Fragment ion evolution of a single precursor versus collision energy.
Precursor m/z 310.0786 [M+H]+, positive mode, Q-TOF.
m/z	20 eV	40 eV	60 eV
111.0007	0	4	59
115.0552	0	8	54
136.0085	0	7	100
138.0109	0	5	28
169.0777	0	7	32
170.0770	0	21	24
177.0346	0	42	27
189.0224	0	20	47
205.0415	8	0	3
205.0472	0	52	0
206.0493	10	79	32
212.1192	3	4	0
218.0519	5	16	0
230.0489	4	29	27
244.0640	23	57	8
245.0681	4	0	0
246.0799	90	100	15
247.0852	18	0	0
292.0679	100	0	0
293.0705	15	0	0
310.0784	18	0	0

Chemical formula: C14H16ClN3OS
Predicted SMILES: CC(CS(C)=O)Nc1ccc(-c2ccccc2Cl)nn1
Assigned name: 6-(2-chlorophenyl)-N-(1-methanesulfinylpropan-2-yl)pyridazin-3-amine
